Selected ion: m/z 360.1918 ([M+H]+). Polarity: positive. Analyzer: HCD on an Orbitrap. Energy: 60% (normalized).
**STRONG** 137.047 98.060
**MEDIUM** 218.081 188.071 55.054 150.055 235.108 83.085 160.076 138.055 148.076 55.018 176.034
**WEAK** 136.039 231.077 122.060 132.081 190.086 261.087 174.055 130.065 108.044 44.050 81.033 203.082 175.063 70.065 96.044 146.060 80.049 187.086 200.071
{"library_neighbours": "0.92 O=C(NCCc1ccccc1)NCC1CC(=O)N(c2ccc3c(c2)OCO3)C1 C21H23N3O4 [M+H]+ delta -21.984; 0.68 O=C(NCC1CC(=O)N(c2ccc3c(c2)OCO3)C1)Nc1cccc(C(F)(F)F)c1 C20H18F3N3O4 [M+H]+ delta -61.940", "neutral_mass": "359.1845", "candidate_formulas": "C19H25N3O4 (0.0 ppm), C16H29ClF3NO2 (+1.8 ppm), C12H31ClN5O3P (-2.2 ppm), C16H26FN3O5 (-3.1 ppm), C16H32ClF2NOS (-4.4 ppm); 26 CHNOPSFCl formulas within 5 ppm", "formula": "C19H25N3O4", "smiles": "O1COc2ccc(N3CC(CNC(=O)NC4CCCCC4)CC3=O)cc21"}
